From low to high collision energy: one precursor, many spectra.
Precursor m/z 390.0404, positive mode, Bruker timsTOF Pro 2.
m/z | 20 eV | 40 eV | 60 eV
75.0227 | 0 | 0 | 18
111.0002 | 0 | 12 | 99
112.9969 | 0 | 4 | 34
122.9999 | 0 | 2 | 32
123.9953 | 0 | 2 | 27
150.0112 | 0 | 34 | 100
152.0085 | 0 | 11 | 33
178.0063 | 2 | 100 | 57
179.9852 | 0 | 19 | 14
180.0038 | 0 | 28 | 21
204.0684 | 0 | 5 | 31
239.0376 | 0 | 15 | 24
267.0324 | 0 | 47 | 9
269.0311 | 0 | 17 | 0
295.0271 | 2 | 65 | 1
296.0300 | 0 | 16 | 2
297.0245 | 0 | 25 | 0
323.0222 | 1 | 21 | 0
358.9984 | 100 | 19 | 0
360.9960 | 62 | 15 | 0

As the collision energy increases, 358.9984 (C17H9Cl2N2O3+) gives way to 150.0112 (C8H5ClN+) as the dominant ion.
1. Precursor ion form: [M+H]+
2. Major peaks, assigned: 358.9984 C17H9Cl2N2O3+, 323.0222 C17H8ClN2O3+, 295.0271 C16H8ClN2O2+, 267.0324 C15H8ClN2O+, 179.9852 C8H3ClNO2+, 178.0063 C9H5ClNO+, 150.0112 C8H5ClN+, 123.9953 C6H3ClN+
3. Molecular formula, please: C18H13Cl2N3O3
4. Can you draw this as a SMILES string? CNC(=O)c1ccc(Cl)c(NC(=O)c2cc(-c3cccc(Cl)c3)no2)c1
5. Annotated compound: N-[2-chloro-5-(methylcarbamoyl)phenyl]-3-(3-chlorophenyl)-1,2-oxazole-5-carboxamide
